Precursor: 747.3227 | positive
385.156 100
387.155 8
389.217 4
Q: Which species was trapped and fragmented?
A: [2M+Na]+
Q: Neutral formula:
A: C19H26N2O3S
Q: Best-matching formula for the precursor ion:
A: C38H52N4NaO6S2+
Q: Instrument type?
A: Bruker timsTOF Pro 2
Q: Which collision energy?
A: 20 eV
Q: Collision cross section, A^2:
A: 254.1
